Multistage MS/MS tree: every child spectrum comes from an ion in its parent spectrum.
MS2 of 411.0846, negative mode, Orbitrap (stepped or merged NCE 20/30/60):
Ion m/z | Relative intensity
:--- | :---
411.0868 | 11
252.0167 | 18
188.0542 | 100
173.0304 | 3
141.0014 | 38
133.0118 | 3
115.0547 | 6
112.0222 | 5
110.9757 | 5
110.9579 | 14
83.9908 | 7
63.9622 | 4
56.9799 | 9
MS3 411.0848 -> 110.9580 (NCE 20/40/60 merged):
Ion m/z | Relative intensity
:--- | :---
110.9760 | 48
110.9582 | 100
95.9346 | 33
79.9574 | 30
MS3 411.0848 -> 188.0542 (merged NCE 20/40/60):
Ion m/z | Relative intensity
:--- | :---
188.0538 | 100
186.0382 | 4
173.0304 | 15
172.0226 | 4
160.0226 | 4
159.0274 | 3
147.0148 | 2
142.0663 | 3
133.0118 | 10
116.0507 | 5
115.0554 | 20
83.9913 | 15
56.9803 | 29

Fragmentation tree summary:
C21H19N2O3S2- -(C10H9NO3S)-> C11H10NS-
1. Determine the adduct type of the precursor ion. [M-H]-
2. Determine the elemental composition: C21H20N2O3S2
3. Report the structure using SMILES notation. c1ccccc1S(=O)(=O)N(C)c1ccsc1C(=O)Nc1ccc2c(c1)CCC2
